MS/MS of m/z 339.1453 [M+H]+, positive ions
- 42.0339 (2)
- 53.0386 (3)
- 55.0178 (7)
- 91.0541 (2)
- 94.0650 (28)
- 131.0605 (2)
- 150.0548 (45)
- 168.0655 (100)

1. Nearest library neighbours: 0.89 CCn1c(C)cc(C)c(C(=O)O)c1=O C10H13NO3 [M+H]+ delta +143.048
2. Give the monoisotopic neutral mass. 338.1379
3. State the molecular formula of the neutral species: C18H18N4O3
4. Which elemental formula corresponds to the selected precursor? C18H19N4O3+
5. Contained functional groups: amide; benzene ring; pyridine
6. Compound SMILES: Cc1cc(C)c(C(=O)NCCc2nc(-c3ccccc3)no2)c(=O)[nH]1
7. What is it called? EiM08-38895
8. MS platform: Orbitrap ID-X
9. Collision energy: NCE 60
